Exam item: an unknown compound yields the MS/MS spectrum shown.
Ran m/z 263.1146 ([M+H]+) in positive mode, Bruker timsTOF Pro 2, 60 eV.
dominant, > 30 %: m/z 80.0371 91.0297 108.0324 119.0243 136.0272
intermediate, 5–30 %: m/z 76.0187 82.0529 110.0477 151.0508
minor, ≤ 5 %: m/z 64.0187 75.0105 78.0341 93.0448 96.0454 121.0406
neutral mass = 262.1066
precursor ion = C12H15N4O3+
fragments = 136.0272 C6H4N2O2+; 119.0243 C6H3N2O+; 108.0324 C5H4N2O+; 91.0297 C5H3N2+; 80.0371 C4H4N2+
formula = C12H14N4O3
rdbe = 8
groups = methoxy; urea; pyridine
smiles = COc1ccc(NC(=O)NCc2cc(C)no2)cn1
